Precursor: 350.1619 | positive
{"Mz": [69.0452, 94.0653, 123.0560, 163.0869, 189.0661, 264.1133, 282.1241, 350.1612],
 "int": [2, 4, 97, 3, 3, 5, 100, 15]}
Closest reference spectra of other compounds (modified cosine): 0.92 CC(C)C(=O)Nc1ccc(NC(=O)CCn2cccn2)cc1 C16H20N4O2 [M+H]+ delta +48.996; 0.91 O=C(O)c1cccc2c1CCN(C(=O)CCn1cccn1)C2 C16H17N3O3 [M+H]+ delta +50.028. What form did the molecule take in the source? [M+H]+. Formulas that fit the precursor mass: C19H19N5O2 (+2.1 ppm), C11H23N7O4S (+4.0 ppm), C9H25F2N7OS2 (+4.6 ppm), C16H23N5O2S (-7.5 ppm), C16H29ClNO3P (-7.8 ppm); 55 CHNOPSFCl formulas within 10 ppm. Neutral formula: C19H19N5O2. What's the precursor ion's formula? C19H20N5O2+. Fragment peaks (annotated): 282.1241 C16H16N3O2+, 264.1133 C16H14N3O+, 123.0560 C6H7N2O+. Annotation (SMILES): c1ccccc1NC(=O)Nc1ccc(NC(=O)CCn2cccn2)cc1. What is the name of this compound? N-{4-[(phenylcarbamoyl)amino]phenyl}-3-(1H-pyrazol-1-yl)propanamide. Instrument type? Bruker timsTOF Pro 2. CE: 20 eV. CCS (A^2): 196.0.
